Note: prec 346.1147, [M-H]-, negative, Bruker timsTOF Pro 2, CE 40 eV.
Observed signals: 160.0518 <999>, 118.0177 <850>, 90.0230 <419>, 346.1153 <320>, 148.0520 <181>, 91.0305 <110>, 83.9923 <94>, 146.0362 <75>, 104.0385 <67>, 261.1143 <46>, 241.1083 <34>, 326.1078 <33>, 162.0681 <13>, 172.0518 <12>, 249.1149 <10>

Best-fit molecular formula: C16H18FN5OS. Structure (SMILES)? c1[nH]c(C#N)cc1C(=O)N(C)CC1CC(F)CN1Cc1nccs1.
